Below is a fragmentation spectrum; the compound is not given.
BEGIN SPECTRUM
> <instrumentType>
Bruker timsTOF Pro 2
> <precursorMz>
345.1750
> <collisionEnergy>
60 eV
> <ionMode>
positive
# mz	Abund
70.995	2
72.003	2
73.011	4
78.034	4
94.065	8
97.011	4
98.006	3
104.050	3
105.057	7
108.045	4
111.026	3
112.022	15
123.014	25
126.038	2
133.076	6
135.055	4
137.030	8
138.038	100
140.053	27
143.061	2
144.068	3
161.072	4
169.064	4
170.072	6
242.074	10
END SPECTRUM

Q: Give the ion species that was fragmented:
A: [M+H]+
Q: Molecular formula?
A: C18H24N4OS
Q: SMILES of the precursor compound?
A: Cc1csc(CCCNc2ncccc2C(=O)N2CCCCC2)n1
Q: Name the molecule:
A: N-[3-(4-methyl-1,3-thiazol-2-yl)propyl]-3-(piperidine-1-carbonyl)pyridin-2-amine
